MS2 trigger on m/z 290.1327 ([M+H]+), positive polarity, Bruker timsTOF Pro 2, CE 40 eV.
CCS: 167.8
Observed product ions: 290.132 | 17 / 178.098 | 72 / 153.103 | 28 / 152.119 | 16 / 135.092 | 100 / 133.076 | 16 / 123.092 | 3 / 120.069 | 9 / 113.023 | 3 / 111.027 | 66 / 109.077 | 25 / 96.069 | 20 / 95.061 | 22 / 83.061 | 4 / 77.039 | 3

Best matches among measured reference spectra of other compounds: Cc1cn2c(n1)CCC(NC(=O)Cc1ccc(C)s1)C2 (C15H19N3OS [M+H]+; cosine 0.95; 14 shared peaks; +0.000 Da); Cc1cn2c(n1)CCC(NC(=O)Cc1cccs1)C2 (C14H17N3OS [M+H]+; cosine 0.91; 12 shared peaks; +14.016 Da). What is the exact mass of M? 289.1249. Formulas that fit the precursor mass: C15H19N3OS (+1.9 ppm), C13H24NO2PS (-3.8 ppm), C20H16FN (-4.3 ppm), C10H19F4N3S (+6.4 ppm), C8H16FN9S (+7.2 ppm); 27 CHNOPSFCl formulas within 10 ppm. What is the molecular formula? C15H19N3OS. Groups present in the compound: amide, thiophene, imidazole. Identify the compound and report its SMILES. Cc1cn2c(n1)CCC(NC(=O)C(C)c1ccsc1)C2.
